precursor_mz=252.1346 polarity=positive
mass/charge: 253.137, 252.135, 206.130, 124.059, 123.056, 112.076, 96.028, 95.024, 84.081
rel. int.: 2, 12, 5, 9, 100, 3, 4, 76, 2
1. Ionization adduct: [M+H]+
2. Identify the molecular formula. C12H17N3O3
3. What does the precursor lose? CH2O2 (formic acid (or H2O + CO)) to 206.130
4. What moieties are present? carboxylic acid; amide; pyrrolidine; pyrazole
5. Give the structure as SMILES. CCn1cc(C(=O)N2CCC(C)(C(=O)O)C2)cn1
6. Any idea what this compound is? 1-(1-ethyl-1H-pyrazole-4-carbonyl)-3-methylpyrrolidine-3-carboxylic acid
7. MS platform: Bruker timsTOF Pro 2
8. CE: stepped 20/40/60 eV
9. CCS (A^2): 157.3
